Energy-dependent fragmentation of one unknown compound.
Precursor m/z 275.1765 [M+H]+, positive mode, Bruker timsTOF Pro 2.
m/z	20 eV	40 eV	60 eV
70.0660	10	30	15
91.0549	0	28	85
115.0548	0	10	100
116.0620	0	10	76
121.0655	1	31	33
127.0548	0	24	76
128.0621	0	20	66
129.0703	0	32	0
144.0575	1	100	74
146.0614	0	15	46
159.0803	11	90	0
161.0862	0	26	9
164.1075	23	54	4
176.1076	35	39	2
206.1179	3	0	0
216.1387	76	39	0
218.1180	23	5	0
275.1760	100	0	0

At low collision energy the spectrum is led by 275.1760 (C16H23N2O2+); at high energy, 115.0548 (C9H7+) takes over.
{"fragments": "218.1180 C13H16NO2+, 216.1387 C14H18NO+, 176.1076 C11H14NO+, 164.1075 C10H14NO+, 159.0803 C11H11O+, 146.0614 C9H8NO+, 144.0575 C10H8O+, 129.0703 C10H9+", "formula": "C16H22N2O2", "smiles": "COc1cccc(C2C(NC(C)=O)CCN2C2CC2)c1"}
